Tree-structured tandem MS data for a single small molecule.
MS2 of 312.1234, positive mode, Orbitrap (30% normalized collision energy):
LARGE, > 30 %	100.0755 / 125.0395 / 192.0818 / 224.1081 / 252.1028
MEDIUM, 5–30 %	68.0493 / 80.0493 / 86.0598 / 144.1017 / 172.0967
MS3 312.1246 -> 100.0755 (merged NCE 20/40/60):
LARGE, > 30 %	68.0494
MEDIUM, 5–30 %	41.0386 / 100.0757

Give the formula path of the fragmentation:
C15H19FNO5+ -(C10H9FO4)-> C5H10NO+
{"adduct": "[M+H]+", "formula": "C15H18FNO5", "smiles": "COC(=O)C1CC(OC)CN1C(=O)COc1ccc(F)cc1"}
